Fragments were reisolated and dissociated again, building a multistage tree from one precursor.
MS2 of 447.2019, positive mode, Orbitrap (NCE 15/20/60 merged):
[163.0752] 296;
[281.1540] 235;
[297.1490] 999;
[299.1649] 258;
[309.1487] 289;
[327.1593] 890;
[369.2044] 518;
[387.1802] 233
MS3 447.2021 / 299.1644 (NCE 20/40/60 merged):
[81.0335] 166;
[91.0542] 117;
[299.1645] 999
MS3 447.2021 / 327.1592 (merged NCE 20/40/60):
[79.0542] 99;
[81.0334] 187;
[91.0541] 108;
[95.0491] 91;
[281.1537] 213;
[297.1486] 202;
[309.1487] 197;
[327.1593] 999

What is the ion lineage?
C24H31O8+, minus C5H8O5 gives C19H23O3+
C24H31O8+, minus C4H8O4 gives C20H23O4+
Adduct	[M+H]+
Formula	C24H30O8
Class	Carboxylic acids and derivatives / Dicarboxylic acids and derivatives
Np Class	Terpenoids > Diterpenoids > Colensane and Clerodane diterpenoids
Name	Gnaphalidin
Smiles	CC(=O)OCC12C(=O)CC(C)C3(CC(c4ccoc4)OC3OC(C)=O)C1CCCC21CO1
